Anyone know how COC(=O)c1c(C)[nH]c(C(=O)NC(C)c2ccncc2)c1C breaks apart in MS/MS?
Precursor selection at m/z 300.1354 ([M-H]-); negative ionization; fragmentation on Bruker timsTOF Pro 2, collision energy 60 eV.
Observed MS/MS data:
• 78.0352 — 9
• 92.0513 — 85
• 93.0587 — 100
• 120.0452 — 6
• 121.0531 — 29
• 122.0616 — 31
• 136.0638 — 6
• 137.0491 — 12
• 151.0639 — 71
• 177.0663 — 3
Ion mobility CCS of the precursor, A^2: 179.2
